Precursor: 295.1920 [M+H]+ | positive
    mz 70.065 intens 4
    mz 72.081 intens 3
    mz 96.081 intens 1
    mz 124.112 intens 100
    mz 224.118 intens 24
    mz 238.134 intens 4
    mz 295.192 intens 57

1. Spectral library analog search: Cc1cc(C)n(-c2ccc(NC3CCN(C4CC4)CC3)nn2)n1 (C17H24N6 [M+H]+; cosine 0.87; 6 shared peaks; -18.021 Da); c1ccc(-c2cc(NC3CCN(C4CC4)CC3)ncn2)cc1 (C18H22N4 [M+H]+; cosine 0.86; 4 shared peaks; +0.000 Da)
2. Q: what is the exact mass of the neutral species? 294.1844
3. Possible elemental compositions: C18H22N4 (+0.9 ppm), C15H31FS2 (-1.4 ppm), C14H27FO5 (+1.6 ppm), C15H23FN4O (-2.9 ppm); 6 CHNOPSFCl formulas within 5 ppm
4. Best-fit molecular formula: C18H22N4
5. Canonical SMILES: c1ccc(-c2cnc(NC3CCN(C4CC4)CC3)cn2)cc1
6. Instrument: Orbitrap ID-X
7. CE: NCE 20
